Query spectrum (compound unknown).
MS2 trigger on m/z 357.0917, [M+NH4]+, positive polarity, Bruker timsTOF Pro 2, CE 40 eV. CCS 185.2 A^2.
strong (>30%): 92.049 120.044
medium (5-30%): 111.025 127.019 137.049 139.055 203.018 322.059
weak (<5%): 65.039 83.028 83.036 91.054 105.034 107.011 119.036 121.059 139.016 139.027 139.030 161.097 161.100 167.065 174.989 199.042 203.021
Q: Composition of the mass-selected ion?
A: C15H18FN2O5S+
Q: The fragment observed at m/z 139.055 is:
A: C8H8FO+
Q: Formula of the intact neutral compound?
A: C15H14FNO5S
Q: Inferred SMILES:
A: CCOc1cc(S(=O)(=O)Nc2cccc(C(=O)O)c2)ccc1F
Q: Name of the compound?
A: 3-(3-ethoxy-4-fluorobenzenesulfonamido)benzoic acid
